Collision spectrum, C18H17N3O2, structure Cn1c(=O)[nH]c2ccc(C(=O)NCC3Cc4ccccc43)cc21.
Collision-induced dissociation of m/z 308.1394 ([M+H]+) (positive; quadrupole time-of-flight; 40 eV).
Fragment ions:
high (above 30% of base peak): 115.055 117.071 147.056 175.051
mid (5-30%): 91.055 119.061 149.072
low (below 5%): 134.048
Collision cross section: 174.5
